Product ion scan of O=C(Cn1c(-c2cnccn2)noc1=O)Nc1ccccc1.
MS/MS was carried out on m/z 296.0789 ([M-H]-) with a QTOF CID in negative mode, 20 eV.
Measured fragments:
-----
> 92.0507(4) <C6H6N->
> 147.0556(6)
> 163.0263(100) <C6H3N4O2->
> 175.0514(99)
> 177.0420(16) <C7H5N4O2->
> 296.0794(24) <C14H10N5O3->
-----
CCS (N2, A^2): 161.0
